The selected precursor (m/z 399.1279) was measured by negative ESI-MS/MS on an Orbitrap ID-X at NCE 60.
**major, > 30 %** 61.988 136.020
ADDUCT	[M-H]-
FORMULA	C22H22ClFN2O2
PRECURSOR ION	C22H21ClFN2O2-
GROUPS	amide; benzene ring; aryl fluoride; aryl chloride
NAME	2-CHLORO-N-[(1-CYCLOBUTANECARBONYL-1,2,3,4-TETRAHYDROQUINOLIN-6-YL)METHYL]-5-FLUOROBENZAMIDE
SMILES	O=C(NCc1ccc2c(c1)CCCN2C(=O)C1CCC1)c1cc(F)ccc1Cl
